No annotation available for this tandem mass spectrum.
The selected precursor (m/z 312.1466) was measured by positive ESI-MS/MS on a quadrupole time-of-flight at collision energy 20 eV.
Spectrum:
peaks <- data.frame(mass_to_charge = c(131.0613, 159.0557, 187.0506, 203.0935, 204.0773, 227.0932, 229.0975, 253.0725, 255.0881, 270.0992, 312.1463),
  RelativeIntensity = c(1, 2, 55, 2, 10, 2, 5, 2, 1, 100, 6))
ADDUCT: [M+H]+
NEUTRAL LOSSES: C3H6 (propene) to 270.0992
FORMULA: C16H17N5O2
SMILES: CC(C)c1noc2nc(C3CC3)cc(C(=O)Nc3cc[nH]n3)c12
